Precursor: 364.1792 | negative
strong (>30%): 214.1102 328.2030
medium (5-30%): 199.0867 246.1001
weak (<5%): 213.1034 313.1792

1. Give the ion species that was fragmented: [M+Cl]-
2. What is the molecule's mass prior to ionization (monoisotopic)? 329.2103
3. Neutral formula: C19H27N3O2
4. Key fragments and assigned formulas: 328.2030 C19H26N3O2-; 313.1792 C18H23N3O2-; 199.0867 C12H11N2O-
5. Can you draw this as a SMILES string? Cc1[nH]c2ccc(N(C)C)cc2c(=O)c1CN1CC(C)OC(C)C1
6. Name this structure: 6-(dimethylamino)-3-[(2,6-dimethyl-4-morpholinyl)methyl]-2-methyl-4-quinolinol
7. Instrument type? Orbitrap ID-X
8. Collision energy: NCE 15/20/60 merged
